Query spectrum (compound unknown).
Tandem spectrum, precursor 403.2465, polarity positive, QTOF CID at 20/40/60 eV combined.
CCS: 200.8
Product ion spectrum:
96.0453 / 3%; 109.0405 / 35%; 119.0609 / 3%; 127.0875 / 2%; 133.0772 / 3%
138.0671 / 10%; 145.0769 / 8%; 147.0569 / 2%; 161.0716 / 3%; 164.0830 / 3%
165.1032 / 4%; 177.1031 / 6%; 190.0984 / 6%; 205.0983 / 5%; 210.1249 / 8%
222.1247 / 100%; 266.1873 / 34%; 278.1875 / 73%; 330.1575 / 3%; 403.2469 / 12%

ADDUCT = [M+H]+
FORMULA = C20H30N6O3
SMILES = COCCn1cc(C2C(CNC(=O)c3c[nH]c(C)n3)CC(=O)N2C(C)(C)C)cn1
